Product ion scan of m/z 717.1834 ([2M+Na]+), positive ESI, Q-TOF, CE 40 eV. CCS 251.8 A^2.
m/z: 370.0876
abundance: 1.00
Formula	C13H21N3O4S2
